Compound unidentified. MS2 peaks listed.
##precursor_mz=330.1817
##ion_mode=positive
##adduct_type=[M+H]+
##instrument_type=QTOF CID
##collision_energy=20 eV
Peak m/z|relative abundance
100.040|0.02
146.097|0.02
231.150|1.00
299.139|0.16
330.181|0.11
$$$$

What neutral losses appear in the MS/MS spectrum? CH5N (methylamine) to 299.139
Top-ranked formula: C18H23N3O3
Write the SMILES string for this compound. C1(=O)CCCN1CCC1CN(C(=O)CC(=O)NC)c2ccccc21
Compound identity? N-methyl-3-oxo-3-{3-[2-(2-oxopyrrolidin-1-yl)ethyl]-2,3-dihydro-1H-indol-1-yl}propanamide
